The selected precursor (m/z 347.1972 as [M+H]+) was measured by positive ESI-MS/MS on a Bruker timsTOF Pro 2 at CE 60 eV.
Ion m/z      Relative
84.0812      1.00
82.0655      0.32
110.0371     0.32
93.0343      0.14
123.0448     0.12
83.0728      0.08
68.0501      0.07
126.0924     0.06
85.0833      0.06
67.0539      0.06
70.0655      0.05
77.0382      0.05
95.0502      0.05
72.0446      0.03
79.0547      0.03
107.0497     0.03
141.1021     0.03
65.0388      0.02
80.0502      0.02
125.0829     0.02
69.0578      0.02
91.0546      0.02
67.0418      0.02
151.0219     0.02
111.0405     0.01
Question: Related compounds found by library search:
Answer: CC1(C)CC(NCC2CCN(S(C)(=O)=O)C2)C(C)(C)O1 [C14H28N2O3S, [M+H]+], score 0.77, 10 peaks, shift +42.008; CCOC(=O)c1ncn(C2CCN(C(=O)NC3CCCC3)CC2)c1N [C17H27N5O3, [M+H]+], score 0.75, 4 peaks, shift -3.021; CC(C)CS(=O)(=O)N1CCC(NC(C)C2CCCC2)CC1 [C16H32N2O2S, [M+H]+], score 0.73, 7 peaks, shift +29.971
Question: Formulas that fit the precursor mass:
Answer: C19H26N2O4 (+1.9 ppm), C14H26F4N2O3 (+5.7 ppm), C16H27F5O2 (-9.2 ppm); 38 CHNOPSFCl formulas within 10 ppm
Question: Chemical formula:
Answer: C19H26N2O4
Question: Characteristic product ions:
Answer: 84.0812 = tetrahydropyridinium (piperidine type); 77.0382 = phenyl
Question: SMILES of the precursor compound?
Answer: CC(=O)N1CCC(NC(=O)COc2ccc(OCC3CC3)cc2)CC1
